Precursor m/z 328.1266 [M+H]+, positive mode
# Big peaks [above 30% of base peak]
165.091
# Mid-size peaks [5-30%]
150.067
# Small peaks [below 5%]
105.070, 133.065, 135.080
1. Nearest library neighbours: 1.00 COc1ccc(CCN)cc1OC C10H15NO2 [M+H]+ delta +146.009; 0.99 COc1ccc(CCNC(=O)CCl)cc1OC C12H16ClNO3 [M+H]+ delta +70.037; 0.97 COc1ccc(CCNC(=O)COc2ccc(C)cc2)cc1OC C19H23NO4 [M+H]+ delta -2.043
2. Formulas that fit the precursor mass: C15H16F3N3O2 (-0.4 ppm), C17H20ClF2NO (-2.5 ppm), C12H17N5O6 (+4.4 ppm); 28 CHNOPSFCl formulas within 5 ppm
3. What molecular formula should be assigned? C15H16F3N3O2
4. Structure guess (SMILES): c1(NCCc2ccc(OC)c(OC)c2)nccc(C(F)(F)F)n1
5. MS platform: Orbitrap ID-X
6. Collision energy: NCE 30
